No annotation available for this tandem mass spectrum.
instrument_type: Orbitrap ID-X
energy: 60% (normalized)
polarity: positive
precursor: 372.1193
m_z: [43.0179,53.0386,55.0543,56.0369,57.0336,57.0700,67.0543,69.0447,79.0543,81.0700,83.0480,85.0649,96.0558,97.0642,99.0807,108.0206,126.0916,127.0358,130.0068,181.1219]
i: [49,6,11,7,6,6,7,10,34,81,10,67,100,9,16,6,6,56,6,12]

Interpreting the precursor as [M+H]+ gives M = 372.1193 - 1.0073, i.e. 371.1120 Da.
Neutral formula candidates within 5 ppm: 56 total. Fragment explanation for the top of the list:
C10H19ClFN7O5 0.0 ppm, 100%
C11H17N9O4S -1.1 ppm, 100%
C16H19F2N3O3S +1.4 ppm, 100%
Fragments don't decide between C16H19F2N3O3S and C11H17N9O4S here. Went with C16H19F2N3O3S (+1.4 ppm, RDBE 8).
Product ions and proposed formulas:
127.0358 C7H5F2+, loss of C9H15N3O3S
99.0807 C6H11O+, loss of C10H9F2N3O2S
96.0558 C4H6N3+, loss of C12H14F2O3S
85.0649 C5H9O+, loss of C11H11F2N3O2S
81.0700 C6H9+, loss of C10H11F2N3O3S
79.0543 C6H7+, loss of C10H13F2N3O3S
43.0179 C2H3O+, loss of C14H17F2N3O2S
Interpreted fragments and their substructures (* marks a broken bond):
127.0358 *Cc1cc(F)ccc1F
99.0807 *CC1CCCCO1
96.0558 *Cn1cc(N*)cn1
85.0649 *C1CCCCO1
Final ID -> O=S(=O)(Cc1cc(F)ccc1F)Nc1cnn(CC2CCCCO2)c1 | C16H19F2N3O3S
